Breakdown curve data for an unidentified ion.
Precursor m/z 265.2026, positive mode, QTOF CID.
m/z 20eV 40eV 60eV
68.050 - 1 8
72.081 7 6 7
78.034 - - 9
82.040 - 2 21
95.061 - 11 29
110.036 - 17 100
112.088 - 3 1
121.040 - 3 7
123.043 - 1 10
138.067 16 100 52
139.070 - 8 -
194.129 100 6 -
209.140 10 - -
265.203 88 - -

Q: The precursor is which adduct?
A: [M+H]+
Q: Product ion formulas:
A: 209.140 C10H17N4O+, 194.129 C10H16N3O+, 138.067 C6H8N3O+, 95.061 C5H7N2+
Q: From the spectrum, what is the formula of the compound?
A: C14H24N4O
Q: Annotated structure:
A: C=C(C)CNC(=O)Nc1cnn(CC(C)C)c1CC
